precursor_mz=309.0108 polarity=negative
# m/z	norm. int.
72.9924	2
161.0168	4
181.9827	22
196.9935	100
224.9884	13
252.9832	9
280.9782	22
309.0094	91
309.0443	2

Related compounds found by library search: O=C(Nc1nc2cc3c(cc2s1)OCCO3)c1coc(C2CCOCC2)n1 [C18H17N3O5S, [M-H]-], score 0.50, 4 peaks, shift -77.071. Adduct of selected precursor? [M-H]-. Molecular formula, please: C13H11ClN2O3S. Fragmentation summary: 280.9782 C11H6ClN2O3S-; 252.9832 C10H6ClN2O2S-; 224.9884 C9H6ClN2OS-. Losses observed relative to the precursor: C2H4 (ethylene) to 280.9782. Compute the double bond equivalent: 9. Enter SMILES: Cc1ccc(Cl)c2sc(NC(=O)C3=COCCO3)nc12. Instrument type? Orbitrap ID-X. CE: merged NCE 20/45/60.
